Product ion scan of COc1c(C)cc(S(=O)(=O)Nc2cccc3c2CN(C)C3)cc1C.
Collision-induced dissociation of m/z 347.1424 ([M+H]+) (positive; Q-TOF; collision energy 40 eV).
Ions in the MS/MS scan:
106.0659 <2>  118.0656 <3>  119.0733 <8>  120.0809 <4>  132.0812 <2>  133.0765 <100>  147.0920 <6>  148.0999 <47>  238.1226 <3>
CCS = 187.0
